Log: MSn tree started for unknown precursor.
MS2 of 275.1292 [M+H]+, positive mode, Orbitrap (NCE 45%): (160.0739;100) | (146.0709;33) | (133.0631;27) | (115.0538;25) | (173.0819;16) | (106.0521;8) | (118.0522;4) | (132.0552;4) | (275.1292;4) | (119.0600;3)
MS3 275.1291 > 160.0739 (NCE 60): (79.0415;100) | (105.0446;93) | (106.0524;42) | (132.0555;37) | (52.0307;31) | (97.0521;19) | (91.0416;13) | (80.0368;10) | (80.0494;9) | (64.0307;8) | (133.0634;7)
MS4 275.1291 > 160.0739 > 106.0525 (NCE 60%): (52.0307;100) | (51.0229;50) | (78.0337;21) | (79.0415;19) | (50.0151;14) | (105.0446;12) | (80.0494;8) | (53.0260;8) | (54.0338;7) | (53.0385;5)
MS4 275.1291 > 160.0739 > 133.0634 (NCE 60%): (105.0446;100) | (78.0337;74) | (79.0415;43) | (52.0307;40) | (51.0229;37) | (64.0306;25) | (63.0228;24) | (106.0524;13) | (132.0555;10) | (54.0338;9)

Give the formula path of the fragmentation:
C17H15N4+ -(C9H7)-> C8H8N4+ -(C2H2N2)-> C6H6N2+
C17H15N4+ -(C9H7)-> C8H8N4+ -(CHN)-> C7H7N3+
Question: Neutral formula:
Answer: C17H14N4
Question: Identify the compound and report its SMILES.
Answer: C(#Cc1ccccc1)CNc1ccc(-n2cncn2)cc1
